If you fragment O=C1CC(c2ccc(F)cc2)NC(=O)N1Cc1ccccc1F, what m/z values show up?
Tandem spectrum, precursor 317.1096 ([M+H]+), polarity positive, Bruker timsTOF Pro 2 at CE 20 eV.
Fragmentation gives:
strong (>30%): 109.046 136.056 [C8H7FN+] 178.067 179.063 221.072 [C11H10FN2O2+] 317.110 [C17H15F2N2O2+]
medium (5-30%): 149.042 150.035 [C8H5FNO+]
weak (<5%): 123.063 135.061 148.056 [C9H7FN+] 151.056 169.075 [C11H9N2+] 222.090
Collision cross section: 168.8
